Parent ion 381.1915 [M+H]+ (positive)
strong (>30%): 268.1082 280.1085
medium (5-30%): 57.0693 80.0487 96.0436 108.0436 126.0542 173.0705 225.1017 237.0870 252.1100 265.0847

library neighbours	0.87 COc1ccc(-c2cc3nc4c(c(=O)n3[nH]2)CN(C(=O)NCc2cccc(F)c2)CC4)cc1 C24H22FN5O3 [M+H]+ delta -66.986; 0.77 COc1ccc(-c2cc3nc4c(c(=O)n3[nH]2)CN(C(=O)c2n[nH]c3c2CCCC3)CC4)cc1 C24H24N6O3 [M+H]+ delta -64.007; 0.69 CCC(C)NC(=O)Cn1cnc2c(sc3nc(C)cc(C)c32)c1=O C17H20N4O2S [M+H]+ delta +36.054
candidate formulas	C13H28N6O5S (+0.1 ppm), C21H24N4O3 (-1.6 ppm), C16H24F4N4O2 (+1.8 ppm); 35 CHNOPSFCl formulas within 5 ppm
formula	C21H24N4O3
fragments	268.1082 C15H14N3O2+, 96.0436 C5H6NO+, 80.0487 C5H6N+, 57.0693 C4H9+
groups	amide, methoxy, benzene ring, pyrazole, pyrimidine
smiles	COc1ccc(-c2cc3nc4c(c(=O)n3[nH]2)CN(C(=O)CC(C)C)CC4)cc1
instrument	Orbitrap ID-X
collision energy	NCE 60
